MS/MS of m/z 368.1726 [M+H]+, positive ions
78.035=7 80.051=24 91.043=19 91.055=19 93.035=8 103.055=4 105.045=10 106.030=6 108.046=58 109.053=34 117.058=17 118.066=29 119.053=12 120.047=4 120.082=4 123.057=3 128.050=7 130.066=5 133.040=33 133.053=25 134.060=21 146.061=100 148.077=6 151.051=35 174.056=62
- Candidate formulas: C11H23ClFN9O2 (+1.6 ppm), C19H21N5O3 (+2.4 ppm), C15H29NO7S (-3.1 ppm); 56 CHNOPSFCl formulas within 10 ppm
- Deduce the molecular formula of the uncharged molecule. C19H21N5O3
- SMILES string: Cc1c(C(=O)NCc2ccc(O)nc2)nnn1-c1ccc(OC(C)C)cc1
- Instrument: Bruker timsTOF Pro 2
- Energy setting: 60 eV
- CCS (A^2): 209.6
